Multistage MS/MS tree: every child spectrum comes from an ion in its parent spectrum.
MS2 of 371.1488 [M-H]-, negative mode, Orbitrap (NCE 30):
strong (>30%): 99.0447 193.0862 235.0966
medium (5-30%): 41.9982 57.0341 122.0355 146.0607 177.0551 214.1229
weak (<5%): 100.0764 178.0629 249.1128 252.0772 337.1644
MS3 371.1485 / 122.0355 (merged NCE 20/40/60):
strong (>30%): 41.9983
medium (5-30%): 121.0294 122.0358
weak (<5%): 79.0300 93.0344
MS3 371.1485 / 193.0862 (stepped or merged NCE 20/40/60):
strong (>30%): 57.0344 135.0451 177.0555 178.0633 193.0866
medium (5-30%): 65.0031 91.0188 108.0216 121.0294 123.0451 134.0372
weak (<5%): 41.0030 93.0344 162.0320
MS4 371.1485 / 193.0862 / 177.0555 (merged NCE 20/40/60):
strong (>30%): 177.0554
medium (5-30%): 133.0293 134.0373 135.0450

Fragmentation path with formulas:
C21H23O6-, minus C10H10O3 gives C11H13O3-, minus CH4 gives C10H9O3-
- Composition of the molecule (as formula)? C21H24O6
- What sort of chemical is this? Diarylheptanoids / Linear diarylheptanoids
- Compound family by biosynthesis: Shikimates and Phenylpropanoids / Diarylheptanoids
- Structure, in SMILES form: O(C)c1cc(CCC(=O)CC(=O)CCc2ccc(O)c(OC)c2)ccc1O
- Can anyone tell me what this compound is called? Tetrahydrocurcumin
- Organisms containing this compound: Curcuma longa
